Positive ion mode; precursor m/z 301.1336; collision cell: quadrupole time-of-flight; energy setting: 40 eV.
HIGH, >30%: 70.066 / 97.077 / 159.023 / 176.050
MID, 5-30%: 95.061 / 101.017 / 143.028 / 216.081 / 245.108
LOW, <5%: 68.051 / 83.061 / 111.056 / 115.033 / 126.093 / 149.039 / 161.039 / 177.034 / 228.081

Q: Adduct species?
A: [M+H]+
Q: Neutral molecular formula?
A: C12H20N4O3S
Q: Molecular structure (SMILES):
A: CCC(=O)N1CCC(NS(=O)(=O)c2cn(C)c(C)n2)C1
